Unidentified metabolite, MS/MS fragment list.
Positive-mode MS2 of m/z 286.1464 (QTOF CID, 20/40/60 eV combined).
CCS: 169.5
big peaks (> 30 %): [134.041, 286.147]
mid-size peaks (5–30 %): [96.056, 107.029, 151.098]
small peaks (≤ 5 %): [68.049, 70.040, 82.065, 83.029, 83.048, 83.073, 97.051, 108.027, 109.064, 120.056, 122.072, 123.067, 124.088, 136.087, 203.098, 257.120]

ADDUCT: [M+H]+
FORMULA: C15H16FN5
GROUPS: tertiary amine, nitrile, benzene ring, piperidine, aryl fluoride
SMILES: N#Cc1ccc(F)c(CN2CCCC(c3nnc[nH]3)C2)c1
